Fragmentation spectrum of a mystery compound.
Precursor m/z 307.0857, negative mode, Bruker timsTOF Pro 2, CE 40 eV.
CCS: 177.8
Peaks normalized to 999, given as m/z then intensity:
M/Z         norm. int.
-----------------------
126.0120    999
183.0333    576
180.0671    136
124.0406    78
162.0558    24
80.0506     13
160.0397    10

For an [M-H]- ion, the uncharged species has mass 307.0857 + 1.0073 = 308.0930 Da.
With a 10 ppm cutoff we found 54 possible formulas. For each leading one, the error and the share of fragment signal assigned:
C15H17ClN2O3 +0.7 ppm, 100%
C14H17N2O4P +1.2 ppm, 100%
C16H12N4O3 +6.6 ppm, 100%
Although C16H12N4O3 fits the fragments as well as C15H17ClN2O3 does, the formula is C15H17ClN2O3 (+0.7 ppm, RDBE 8).
Peak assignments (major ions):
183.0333 C8H8ClN2O-, loss of C7H8O2
180.0671 C9H10NO3-, loss of C6H6ClN
126.0120 C6H5ClN-, loss of C9H11NO3
124.0406 C6H6NO2-, loss of C9H10ClNO
For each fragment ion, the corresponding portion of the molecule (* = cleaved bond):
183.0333 *NCC(=O)Nc1ccc(Cl)cc1
180.0671 *C(=O)CNC(=O)C1CC2CCC1O2
126.0120 *Nc1ccc(Cl)cc1
Answer: N-(4-chlorophenyl)-2-{[(1S,2R,4R)-7-oxabicyclo[2.2.1]heptan-2-yl]formamido}acetamide; C15H17ClN2O3; O=C(NCC(=O)Nc1ccc(Cl)cc1)C1CC2CCC1O2
